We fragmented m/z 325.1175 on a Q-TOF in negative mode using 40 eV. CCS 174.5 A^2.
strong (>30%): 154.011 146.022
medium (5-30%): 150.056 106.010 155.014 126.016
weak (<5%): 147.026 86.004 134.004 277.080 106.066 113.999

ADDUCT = [M-H]-
FORMULA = C16H17F3N2O2
NAME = 2-{[1-(prop-2-en-1-yl)cyclobutyl]formamido}-N-(2,3,4-trifluorophenyl)acetamide
SMILES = C(=O)(NCC(=O)Nc1ccc(F)c(F)c1F)C1(CC=C)CCC1
